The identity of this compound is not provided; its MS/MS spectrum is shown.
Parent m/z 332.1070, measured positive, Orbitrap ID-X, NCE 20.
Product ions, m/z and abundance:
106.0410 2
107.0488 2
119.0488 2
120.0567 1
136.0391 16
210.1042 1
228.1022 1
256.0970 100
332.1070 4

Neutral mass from [M+H]+: 332.1070 - 1.0073 = 331.0997 Da.
With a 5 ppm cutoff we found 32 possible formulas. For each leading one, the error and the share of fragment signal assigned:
C13H18FN3O4S -1.5 ppm, 100%
C16H17N3O3S +2.0 ppm, 100%
C12H16F2N5O2P -3.8 ppm, 100%
C13H16ClF2N5O -4.3 ppm, 100%
Parsimony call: C16H17N3O3S (+2.0 ppm, RDBE 10) beats C13H18FN3O4S, which covers the fragments equally but needs more heteroatom kinds.
Subformula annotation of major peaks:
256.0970 C15H14NO3+, loss of CH4N2S
136.0391 C7H6NO2+, loss of C9H12N2OS
We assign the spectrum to 2-[4-[(4-nitrophenyl)methoxy]phenyl]ethyl carbamimidothioate, formula C16H17N3O3S, SMILES N=C(N)SCCc1ccc(OCc2ccc([N+](=O)[O-])cc2)cc1.
Remember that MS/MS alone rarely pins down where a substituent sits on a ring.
